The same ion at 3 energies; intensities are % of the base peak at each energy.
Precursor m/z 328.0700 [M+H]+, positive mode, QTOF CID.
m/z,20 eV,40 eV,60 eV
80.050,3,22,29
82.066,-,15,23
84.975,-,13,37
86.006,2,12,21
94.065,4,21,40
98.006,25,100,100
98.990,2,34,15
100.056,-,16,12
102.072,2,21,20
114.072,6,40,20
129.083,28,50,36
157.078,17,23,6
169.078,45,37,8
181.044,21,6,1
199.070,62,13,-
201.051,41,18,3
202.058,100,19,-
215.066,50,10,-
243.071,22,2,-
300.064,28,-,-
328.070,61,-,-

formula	C12H14FN5OS2
smiles	O=C(NCC1CC(F)CN1Cc1nccs1)c1cnns1
